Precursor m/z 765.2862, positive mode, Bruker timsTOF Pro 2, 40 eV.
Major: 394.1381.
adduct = [2M+Na]+
neutral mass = 371.1481
formula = C19H21N3O5
fragments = 394.1381 C19H21N3NaO5+
